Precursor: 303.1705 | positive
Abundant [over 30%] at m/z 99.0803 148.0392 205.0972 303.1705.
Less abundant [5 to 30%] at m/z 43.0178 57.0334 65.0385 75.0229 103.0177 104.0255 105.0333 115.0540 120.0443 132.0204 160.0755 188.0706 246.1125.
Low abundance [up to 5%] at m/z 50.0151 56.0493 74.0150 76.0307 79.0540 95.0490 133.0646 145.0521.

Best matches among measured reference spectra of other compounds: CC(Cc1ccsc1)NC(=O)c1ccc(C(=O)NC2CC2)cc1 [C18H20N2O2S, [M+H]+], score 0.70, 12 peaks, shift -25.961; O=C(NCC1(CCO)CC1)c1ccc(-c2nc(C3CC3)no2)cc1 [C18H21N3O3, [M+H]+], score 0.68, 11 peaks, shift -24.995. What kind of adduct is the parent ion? [M+H]+. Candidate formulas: C8H24FN6O3P (+0.2 ppm), C17H22N2O3 (+0.6 ppm), C13H26F3O2P (+3.2 ppm); 13 CHNOPSFCl formulas within 5 ppm. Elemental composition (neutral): C17H22N2O3. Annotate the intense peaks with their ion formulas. 205.0972 C11H13N2O2+; 188.0706 C11H10NO2+; 148.0392 C8H6NO2+; 103.0177 C7H3O+; 99.0803 C6H11O+. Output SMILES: CC1(NC(=O)c2ccc(C(=O)NC3CC3)cc2)CCCOC1. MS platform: Orbitrap ID-X, MSn scans merged into one pseudo-MS2. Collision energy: NCE 15/20/40/60 merged.
